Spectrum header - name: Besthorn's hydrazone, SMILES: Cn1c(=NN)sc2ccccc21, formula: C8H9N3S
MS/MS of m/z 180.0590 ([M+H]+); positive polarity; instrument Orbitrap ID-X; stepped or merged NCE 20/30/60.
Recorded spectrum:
- 105.0328;13
- 121.0105;10
- 136.0215;78
- 164.0404;100
- 180.0590;85
